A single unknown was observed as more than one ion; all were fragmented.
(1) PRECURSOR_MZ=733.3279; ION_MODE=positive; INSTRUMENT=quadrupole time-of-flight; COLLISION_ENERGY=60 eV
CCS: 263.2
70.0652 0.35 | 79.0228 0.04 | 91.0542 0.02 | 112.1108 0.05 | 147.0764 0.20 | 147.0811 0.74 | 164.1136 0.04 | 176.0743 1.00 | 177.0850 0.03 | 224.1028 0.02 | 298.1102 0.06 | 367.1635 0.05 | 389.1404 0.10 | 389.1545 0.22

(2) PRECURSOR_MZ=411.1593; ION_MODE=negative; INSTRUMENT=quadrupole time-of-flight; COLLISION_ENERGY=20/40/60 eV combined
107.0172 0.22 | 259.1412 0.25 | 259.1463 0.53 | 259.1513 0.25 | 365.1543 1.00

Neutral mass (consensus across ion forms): 366.1603 from 733.3279 as [2M+H]+; 366.1611 from 411.1593 as [M+HCOO]-
Formula: C18H26N2O4S
Fragments: from the [2M+H]+ precursor, 176.0743 C7H14NO2S+, 147.0811 C10H11O+, 79.0228 C2H7OS+, 70.0652 C4H8N+
Smiles: CCCS(=O)(=O)N1CCCC1C(=O)NCCc1ccc2c(c1)CCO2
